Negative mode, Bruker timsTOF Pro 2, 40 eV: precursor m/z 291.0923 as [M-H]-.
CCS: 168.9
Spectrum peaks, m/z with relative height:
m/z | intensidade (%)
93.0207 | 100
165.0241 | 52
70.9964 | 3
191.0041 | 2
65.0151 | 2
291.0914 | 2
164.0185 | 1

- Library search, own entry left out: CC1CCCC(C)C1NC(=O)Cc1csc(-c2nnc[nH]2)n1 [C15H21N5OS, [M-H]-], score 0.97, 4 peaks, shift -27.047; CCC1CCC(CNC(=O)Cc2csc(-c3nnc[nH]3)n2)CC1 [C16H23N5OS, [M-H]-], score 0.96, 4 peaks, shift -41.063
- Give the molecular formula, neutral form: C13H16N4O2S
- Report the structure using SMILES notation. O=C(Cc1csc(-c2nnc[nH]2)n1)OC1CCCCC1
